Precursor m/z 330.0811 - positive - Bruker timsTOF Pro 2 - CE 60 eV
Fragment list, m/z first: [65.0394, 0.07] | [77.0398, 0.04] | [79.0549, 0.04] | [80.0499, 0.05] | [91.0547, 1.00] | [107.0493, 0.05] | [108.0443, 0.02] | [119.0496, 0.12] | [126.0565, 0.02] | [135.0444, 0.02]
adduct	[M+H]+
formula	C14H16FNO5S
smiles	c1ccc2c(c1S(=O)(=O)N1CCC(C(F)C(=O)O)C1)OCC2
